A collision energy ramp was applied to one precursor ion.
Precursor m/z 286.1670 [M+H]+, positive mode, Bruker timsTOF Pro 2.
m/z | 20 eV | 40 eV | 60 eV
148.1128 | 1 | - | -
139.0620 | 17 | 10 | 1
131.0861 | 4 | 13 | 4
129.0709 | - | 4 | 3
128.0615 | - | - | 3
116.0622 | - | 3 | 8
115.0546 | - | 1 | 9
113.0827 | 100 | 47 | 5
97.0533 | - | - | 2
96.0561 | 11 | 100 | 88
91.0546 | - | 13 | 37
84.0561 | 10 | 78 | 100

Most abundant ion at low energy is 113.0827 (C4H9N4+); at high energy it is 84.0561 (C3H6N3+).
Fragmentation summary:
139.0620 C5H7N4O+, 131.0861 C10H11+, 113.0827 C4H9N4+, 96.0561 C4H6N3+, 91.0546 C7H7+, 84.0561 C3H6N3+
Proposed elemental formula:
C15H19N5O
What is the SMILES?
Cn1ncnc1CNC(=O)NC1CC(c2ccccc2)C1
State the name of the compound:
1-[(1-methyl-1H-1,2,4-triazol-5-yl)methyl]-3-(3-phenylcyclobutyl)urea
